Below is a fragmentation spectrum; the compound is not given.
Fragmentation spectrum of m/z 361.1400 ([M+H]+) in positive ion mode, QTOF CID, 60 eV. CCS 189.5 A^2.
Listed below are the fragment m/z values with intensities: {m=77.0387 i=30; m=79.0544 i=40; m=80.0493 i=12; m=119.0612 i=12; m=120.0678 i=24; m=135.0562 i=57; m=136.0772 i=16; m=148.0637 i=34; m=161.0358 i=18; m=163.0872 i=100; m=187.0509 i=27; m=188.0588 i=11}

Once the [M+H]+ adduct is accounted for, M = 361.1400 - 1.0073 = 360.1327 Da.
Of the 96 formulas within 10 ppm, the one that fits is C18H20N2O6 (+1.6 ppm, RDBE 10).
The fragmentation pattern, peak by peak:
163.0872 C9H11N2O+, loss of C9H10O5
148.0637 C8H8N2O+, loss of C10H13O5
135.0562 C7H7N2O+, loss of C11H14O5
79.0544 C6H7+, loss of C12H14N2O6
77.0387 C6H5+, loss of C12H16N2O6; phenyl
Formula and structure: C18H20N2O6; COc1cc(NC(=O)C2CC=CCC2C(=O)O)ccc1N1CCOC1=O
